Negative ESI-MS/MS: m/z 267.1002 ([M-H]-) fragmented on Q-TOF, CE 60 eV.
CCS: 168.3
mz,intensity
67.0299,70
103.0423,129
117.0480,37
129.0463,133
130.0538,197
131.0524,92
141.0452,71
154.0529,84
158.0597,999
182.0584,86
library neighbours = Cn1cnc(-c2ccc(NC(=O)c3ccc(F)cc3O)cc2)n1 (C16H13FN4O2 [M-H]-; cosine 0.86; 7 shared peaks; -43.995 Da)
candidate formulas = C13H12N6O (+0.8 ppm), C12H25ClS2 (-4.3 ppm), C11H17N4O2P (-5.4 ppm), C8H12F4N6 (+5.7 ppm); 25 CHNOPSFCl formulas within 10 ppm
formula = C13H12N6O
fragments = 141.0452 C9H5N2-, 129.0463 C8H5N2-, 103.0423 C7H5N-, 67.0299 C3H3N2-
groups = amide; benzene ring; pyrazole
smiles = Cn1cnc(-c2ccc(NC(=O)c3cc[nH]n3)cc2)n1
